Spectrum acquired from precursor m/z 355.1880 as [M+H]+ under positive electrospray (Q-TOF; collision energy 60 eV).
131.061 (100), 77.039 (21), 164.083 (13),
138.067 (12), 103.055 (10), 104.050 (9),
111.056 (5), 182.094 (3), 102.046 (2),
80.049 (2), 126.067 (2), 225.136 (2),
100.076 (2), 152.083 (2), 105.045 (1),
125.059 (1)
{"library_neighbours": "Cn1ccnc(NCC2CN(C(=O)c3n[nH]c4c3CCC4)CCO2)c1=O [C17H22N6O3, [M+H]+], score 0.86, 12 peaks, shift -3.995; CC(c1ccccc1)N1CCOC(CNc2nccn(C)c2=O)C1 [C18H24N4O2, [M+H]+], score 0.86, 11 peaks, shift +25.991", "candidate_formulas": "C10H24ClFN10O (0.0 ppm), C18H22N6O2 (+0.8 ppm), C15H23FN6O3 (-2.4 ppm), C12H24F2N6O4 (-5.6 ppm); 51 CHNOPSFCl formulas within 10 ppm", "formula": "C18H22N6O2", "fragments": "182.094 C8H12N3O2+, 164.083 C8H10N3O+, 138.067 C6H8N3O+, 131.061 C8H7N2+, 111.056 C5H7N2O+, 77.039 C6H5+", "diagnostic_ions": "77.039 = phenyl", "smiles": "c1cnc(NCC2CN(Cc3ccc4cn[nH]c4c3)CCO2)c(=O)n1C"}
